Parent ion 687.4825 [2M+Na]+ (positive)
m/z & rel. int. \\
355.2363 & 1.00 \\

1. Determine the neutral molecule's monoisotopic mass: 332.2464
2. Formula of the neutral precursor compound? C20H32N2O2
3. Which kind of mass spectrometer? Bruker timsTOF Pro 2
4. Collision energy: 60 eV
5. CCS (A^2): 278.4
